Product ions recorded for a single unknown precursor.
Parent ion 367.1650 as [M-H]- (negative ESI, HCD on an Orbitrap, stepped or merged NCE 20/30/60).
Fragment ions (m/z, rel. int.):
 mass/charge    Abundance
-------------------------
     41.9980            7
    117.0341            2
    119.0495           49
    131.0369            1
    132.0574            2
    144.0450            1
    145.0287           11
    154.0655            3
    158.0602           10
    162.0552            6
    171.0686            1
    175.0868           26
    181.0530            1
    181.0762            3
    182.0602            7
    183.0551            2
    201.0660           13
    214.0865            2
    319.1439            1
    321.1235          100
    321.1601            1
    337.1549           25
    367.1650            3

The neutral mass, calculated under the [M-H]- assumption, is 367.1650 + 1.0073 = 368.1723 Da.
For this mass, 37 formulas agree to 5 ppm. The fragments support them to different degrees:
C14H21FN8O3 +0.6 ppm, 89%
C15H25N6O3P -0.8 ppm, 90%
C21H24N2O4 -3.6 ppm, 100%
Formula C21H24N2O4 matches the most product ion signal (-3.6 ppm, 11 rings plus double bonds).
Breaking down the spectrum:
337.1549 C20H21N2O3-, loss of formaldehyde (CH2O)
321.1235 C19H17N2O3-, loss of C2H6O
182.0602 C12H8NO-, loss of C9H15NO3
158.0602 C10H8NO-, loss of C11H15NO3
119.0495 C8H7O-, loss of C13H16N2O3
Which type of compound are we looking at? Alkaloids and derivatives / Macroline alkaloids
Spectrum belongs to 19Z-16-epi-Voacarpine (C21H24N2O4); structure given as CC=C1CN2C3Cc4c([nH]c5ccccc45)C2(O)CC1C3(CO)C(=O)OC.
